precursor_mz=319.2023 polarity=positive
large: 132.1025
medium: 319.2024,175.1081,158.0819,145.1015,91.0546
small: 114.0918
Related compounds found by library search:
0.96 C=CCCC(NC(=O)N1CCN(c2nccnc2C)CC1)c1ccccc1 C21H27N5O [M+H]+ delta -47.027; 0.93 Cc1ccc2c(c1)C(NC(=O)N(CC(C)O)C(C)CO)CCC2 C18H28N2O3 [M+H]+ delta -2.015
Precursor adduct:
[M+H]+
Formula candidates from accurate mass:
C18H26N2O3 (+2.1 ppm), C16H31O4P (-3.1 ppm), C13H27ClN6O (+4.8 ppm), C12H27N6O2P (+5.4 ppm), C15H30N2O3S (-8.5 ppm); 17 CHNOPSFCl formulas within 10 ppm
Which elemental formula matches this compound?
C18H26N2O3
Exercise: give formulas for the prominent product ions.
158.0819 C7H12NO3+; 145.1015 C11H13+; 132.1025 C6H14NO2+
Which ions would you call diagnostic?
91.0546 = benzyl/tropylium
Moieties:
alcohol, urea, benzene ring, morpholine
What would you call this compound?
2-(hydroxymethyl)-6-methyl-N-(1-phenylpent-4-en-1-yl)morpholine-4-carboxamide
2D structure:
C=CCCC(NC(=O)N1CC(C)OC(CO)C1)c1ccccc1
Which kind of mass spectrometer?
Bruker timsTOF Pro 2
Which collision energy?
20 eV
CCS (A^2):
176.9
